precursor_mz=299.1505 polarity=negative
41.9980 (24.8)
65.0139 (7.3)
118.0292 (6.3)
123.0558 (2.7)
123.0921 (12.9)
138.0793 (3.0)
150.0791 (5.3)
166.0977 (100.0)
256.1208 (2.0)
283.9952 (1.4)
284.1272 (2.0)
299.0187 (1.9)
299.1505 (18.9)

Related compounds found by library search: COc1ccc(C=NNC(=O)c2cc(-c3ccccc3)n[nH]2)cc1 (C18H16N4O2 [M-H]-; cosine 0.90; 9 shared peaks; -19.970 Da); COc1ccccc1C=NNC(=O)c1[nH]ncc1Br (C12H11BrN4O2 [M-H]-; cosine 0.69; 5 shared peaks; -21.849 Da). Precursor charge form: [M-H]-. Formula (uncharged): C16H20N4O2. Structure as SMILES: COc1ccc(C=NNC(=O)c2cc(C(C)(C)C)[nH]n2)cc1. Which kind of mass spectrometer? Orbitrap ID-X. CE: NCE 30%.
